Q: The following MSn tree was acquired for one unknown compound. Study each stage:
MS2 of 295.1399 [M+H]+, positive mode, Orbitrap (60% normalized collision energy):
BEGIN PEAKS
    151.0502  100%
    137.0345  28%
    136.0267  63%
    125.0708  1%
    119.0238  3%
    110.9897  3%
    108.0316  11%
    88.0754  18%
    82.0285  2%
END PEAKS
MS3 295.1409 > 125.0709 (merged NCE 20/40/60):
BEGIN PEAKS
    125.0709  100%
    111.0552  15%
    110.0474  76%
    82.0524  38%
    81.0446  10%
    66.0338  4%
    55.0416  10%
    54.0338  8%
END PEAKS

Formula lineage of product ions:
C13H19N4O4+ -(C7H10N2O3)-> C6H9N2O+
FORMULA: C13H18N4O4
SMILES: COc1ccc(NC(=O)NCC(=O)N2CCOCC2)cn1
